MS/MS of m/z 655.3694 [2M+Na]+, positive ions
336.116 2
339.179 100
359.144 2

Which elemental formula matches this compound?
C17H24N4O2
What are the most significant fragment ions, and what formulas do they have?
339.179 C17H24N4NaO2+
MS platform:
Bruker timsTOF Pro 2
Which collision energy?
stepped 20/40/60 eV
Collision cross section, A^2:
253.0
